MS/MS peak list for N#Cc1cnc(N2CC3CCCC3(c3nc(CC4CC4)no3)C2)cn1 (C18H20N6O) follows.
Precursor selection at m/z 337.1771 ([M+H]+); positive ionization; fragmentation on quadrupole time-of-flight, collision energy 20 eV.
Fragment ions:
Mass:
337.1779 241.1090 213.1142 211.0987 163.0870 133.0515 125.0714
I(rel):
0.819 0.098 1.000 0.030 0.033 0.021 0.132
ion:
[C18H21N6O+] [C13H13N4O+] [C12H13N4+] [C12H11N4+] [C9H11N2O+] [C6H5N4+] [C6H9N2O+]
